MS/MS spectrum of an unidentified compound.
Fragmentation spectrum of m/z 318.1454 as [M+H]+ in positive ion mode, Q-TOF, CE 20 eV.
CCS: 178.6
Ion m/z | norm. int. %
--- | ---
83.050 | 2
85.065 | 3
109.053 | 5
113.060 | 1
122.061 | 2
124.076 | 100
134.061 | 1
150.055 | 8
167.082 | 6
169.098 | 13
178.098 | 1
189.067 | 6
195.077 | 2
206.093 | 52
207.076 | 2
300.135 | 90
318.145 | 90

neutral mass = 317.1376
formula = C16H19N3O4
smiles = COc1ccccc1NC(=O)Cc1noc(C2CCOCC2)n1
